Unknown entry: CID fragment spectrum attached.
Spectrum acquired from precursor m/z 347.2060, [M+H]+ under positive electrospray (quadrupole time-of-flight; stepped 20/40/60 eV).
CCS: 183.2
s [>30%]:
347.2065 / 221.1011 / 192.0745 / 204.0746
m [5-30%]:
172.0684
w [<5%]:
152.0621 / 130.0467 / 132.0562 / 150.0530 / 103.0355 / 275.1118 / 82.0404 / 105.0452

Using [M+H]+, the arithmetic 347.2060 - 1.0073 gives 346.1987 Da for M.
31 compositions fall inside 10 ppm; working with C16H25F3N4O (+2.0 ppm; RDBE 5).
Subformula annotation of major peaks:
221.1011 C8H12F3N4+, loss of C8H14O
204.0746 C8H9F3N3+, loss of C8H17NO
192.0745 C7H9F3N3+, loss of C9H17NO
172.0684 C7H8F2N3+, loss of C9H18FNO
Assign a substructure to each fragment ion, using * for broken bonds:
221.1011 *NCc1nnc2n1CCC(C(F)(F)F)C2
204.0746 *Cc1nnc2n1CCC(C(F)(F)F)C2
192.0745 *c1nnc2n1CCC(C(F)(F)F)C2
Match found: C16H25F3N4O / CCCCC(CC)C(=O)NCc1nnc2n1CCC(C(F)(F)F)C2
